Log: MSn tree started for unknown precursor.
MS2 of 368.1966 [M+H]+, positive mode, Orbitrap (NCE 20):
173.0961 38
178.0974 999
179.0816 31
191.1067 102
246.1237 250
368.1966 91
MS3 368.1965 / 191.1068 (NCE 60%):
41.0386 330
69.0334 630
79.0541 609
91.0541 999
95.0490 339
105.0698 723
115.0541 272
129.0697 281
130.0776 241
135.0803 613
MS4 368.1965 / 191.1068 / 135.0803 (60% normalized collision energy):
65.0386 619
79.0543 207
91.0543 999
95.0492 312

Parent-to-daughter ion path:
C21H26N3O3+, minus C9H11N3O gives C12H15O2+, minus C3H4O gives C9H11O+
- Write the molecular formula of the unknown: C21H25N3O3
- Give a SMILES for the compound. c1(C)ccc(OCCCC(=O)N2CCCc3ccc(C(N)=O)nc32)cc1C
